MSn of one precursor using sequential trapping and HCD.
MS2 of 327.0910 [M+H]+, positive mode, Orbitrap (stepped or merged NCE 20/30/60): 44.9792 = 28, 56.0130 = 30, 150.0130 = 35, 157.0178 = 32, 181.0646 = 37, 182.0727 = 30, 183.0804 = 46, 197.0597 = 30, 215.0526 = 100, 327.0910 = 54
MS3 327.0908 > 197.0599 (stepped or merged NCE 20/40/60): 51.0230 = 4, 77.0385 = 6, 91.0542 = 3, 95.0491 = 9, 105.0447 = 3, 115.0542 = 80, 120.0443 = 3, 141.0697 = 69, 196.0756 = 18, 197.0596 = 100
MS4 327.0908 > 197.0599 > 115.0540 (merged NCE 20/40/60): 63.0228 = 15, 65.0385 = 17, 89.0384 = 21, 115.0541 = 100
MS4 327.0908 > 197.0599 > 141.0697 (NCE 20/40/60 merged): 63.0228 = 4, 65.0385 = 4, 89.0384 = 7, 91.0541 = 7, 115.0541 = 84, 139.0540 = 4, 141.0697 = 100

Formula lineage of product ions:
C16H15N4O2S+ -(C3H6N4S)-> C13H9O2+ -(C2O2)-> C11H9+
Identify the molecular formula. C16H14N4O2S
Tentative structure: Cn1nnnc1SCC(=O)c1ccc(Oc2ccccc2)cc1
